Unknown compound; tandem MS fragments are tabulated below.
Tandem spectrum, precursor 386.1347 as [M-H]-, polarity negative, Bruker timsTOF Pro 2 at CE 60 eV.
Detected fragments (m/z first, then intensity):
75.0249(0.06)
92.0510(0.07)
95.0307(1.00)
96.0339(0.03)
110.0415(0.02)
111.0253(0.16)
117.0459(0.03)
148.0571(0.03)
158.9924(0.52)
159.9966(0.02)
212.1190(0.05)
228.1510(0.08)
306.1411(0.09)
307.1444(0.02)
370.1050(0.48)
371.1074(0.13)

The [M-H]- assignment implies a neutral mass of 386.1347 + 1.0073 = 387.1420 Da.
Taking C20H22FN3O2S from the 111 candidates at 10 ppm (+0.8 ppm error, RDBE 11).
Consistent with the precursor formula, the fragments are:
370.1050 C19H17FN3O2S-, loss of CH4
228.1510 C14H18N3-, loss of C6H3FO2S
212.1190 C13H14N3-, loss of C7H7FO2S
158.9924 C6H4FO2S-, loss of C14H17N3
95.0307 C6H4F-, loss of C14H17N3O2S
Proposed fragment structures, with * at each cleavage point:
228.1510 *Nc1c(C)c(C(C)(C)C)nn1-c1ccccc1
158.9924 *S(=O)(=O)c1cccc(F)c1
95.0307 *c1cccc(F)c1
These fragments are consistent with N-(3-tert-butyl-4-methyl-1-phenyl-1H-pyrazol-5-yl)-3-fluorobenzene-1-sulfonamide, C20H22FN3O2S (Cc1c(C(C)(C)C)nn(-c2ccccc2)c1NS(=O)(=O)c1cccc(F)c1).
